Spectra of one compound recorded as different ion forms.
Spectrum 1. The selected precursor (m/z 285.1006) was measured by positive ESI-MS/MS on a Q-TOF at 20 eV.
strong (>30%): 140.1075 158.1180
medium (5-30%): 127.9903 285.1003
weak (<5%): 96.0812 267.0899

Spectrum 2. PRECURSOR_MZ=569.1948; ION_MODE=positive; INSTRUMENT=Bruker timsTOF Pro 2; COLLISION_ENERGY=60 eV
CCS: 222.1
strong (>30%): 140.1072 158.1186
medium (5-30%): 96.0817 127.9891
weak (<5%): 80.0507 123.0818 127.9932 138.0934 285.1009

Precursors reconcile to 284.0933 from 285.1006 as [M+H]+, 284.0938 from 569.1948 as [2M+H]+.
Empirical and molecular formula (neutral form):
C13H17ClN2O3
Which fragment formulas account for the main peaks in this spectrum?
from the [M+H]+ precursor, 158.1180 C8H16NO2+; 140.1075 C8H14NO+; 127.9903 C5H3ClNO+; 96.0812 C6H10N+
Structure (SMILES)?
O=C(O)CCC1CCCN(C(=O)c2cc(Cl)c[nH]2)C1
Which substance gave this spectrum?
3-[1-(4-chloro-1H-pyrrole-2-carbonyl)piperidin-3-yl]propanoic acid
